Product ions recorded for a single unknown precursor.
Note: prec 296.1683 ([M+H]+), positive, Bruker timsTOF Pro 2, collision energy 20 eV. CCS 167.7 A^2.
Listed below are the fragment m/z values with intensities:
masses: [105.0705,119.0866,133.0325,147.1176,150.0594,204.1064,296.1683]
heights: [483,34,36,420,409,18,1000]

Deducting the [M+H]+ adduct from the precursor gives 296.1683 - 1.0073 = 295.1610 Da.
There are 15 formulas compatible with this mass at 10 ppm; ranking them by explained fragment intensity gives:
C14H19F2N5 +0.6 ppm, 100%
C16H25NO2S +1.4 ppm, 100%
C16H22FNO3 +9.0 ppm, 71%
C11H20F3N5O -3.3 ppm, 33%
The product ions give C16H25NO2S and C14H19F2N5 the same support; formula: C16H25NO2S (+1.4 ppm, RDBE 5).
Formulas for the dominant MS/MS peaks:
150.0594 C5H12NO2S+, loss of C11H14
147.1176 C11H15+, loss of C5H11NO2S
133.0325 C5H9O2S+, loss of C11H17N
119.0866 C9H11+, loss of C7H15NO2S
The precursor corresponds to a C16H25NO2S species with structure C(C)(C)(CNC1CCCS(=O)(=O)C1)c1ccccc1C.
